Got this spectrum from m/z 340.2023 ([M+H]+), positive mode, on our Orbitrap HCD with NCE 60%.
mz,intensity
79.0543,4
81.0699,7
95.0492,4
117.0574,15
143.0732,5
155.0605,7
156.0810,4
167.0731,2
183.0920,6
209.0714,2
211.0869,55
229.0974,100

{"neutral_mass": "339.1947", "precursor_ion": "C20H26N3O2+", "fragments": "229.0974 C13H13N2O2+; 211.0869 C13H11N2O+; 183.0920 C12H11N2+; 155.0605 C10H7N2+; 81.0699 C6H9+", "formula": "C20H25N3O2", "rdbe": "10", "groups": "amide, alcohol, benzene ring, pyrazole", "smiles": "CN(CC1(O)CCCC1)C(=O)c1nn(-c2ccccc2)c2c1CCC2"}
